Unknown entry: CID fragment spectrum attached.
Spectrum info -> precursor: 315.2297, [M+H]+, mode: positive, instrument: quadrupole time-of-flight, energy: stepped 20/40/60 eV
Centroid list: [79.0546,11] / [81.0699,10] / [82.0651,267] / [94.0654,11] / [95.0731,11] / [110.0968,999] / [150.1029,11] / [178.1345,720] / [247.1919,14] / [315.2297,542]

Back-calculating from [M+H]+, 315.2297 - 1.0073 yields a neutral mass of 314.2224 Da.
Only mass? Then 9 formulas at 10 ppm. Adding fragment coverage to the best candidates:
C17H26N6 +1.7 ppm, 100%
C14H27FN6O -2.0 ppm, 99%
C16H31ClN4 -4.1 ppm, 64%
C16H30N2O4 +5.9 ppm, 100%
C14H30N6S -9.0 ppm, 99%
Result: C17H26N6 (+1.7 ppm, RDBE 8). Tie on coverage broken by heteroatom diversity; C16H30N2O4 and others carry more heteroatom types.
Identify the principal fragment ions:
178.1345 C10H16N3+, loss of C7H11N3
110.0968 C7H12N+, loss of C10H15N5
82.0651 C5H8N+, loss of C12H19N5
Matched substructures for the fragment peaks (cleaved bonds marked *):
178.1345 *CN1CCCCC1Cn1cccn1
110.0968 *CC1CCCCN1C*
82.0651 *C1CCCCN1*
The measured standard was 2-[(1H-pyrazol-1-yl)methyl]-1-({5H,6H,7H,8H,9H-[1,2,4]triazolo[4,3-a]azepin-3-yl}methyl)piperidine (C17H26N6), SMILES c1cnn(CC2CCCCN2Cc2nnc3n2CCCCC3)c1.
